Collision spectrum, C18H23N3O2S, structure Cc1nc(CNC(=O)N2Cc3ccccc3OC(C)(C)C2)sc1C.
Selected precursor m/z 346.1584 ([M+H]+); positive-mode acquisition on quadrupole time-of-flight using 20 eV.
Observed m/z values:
mz[107.0498]=4 "C7H7O+"
mz[126.0378]=17 "C6H8NS+"
mz[169.0437]=100 "C7H9N2OS+"
mz[178.1232]=54 "C11H16NO+"
mz[346.1596]=28 "C18H24N3O2S+"
